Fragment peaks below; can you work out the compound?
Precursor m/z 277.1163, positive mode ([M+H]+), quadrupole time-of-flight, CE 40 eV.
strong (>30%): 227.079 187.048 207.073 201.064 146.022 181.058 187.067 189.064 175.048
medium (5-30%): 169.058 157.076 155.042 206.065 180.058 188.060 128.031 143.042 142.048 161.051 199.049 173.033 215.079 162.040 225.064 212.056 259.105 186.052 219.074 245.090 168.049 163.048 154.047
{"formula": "C12H15F3N2O2", "smiles": "COC1CC(CO)N(c2cccc(C(F)(F)F)n2)C1"}
